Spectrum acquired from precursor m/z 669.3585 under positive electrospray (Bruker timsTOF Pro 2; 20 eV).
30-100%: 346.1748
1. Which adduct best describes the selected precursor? [2M+Na]+
2. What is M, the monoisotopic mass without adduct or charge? 323.1845
3. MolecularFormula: C16H25N3O4
4. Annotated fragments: 346.1748 C16H25N3NaO4+
